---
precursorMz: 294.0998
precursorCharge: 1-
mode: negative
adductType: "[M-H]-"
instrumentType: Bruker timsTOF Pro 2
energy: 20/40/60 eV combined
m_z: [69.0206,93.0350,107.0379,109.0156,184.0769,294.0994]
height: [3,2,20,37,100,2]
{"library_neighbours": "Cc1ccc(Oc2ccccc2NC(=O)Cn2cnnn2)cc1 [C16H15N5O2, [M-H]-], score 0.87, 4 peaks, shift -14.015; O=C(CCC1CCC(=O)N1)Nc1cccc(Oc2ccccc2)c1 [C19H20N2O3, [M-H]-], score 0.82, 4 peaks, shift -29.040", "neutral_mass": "295.1069", "formula": "C15H13N5O2", "rdbe": "12", "smiles": "O=C(Cn1cnnn1)Nc1ccccc1Oc1ccccc1", "name": "N-(2-phenoxyphenyl)-2-(1H-1,2,3,4-tetrazol-1-yl)acetamide"}
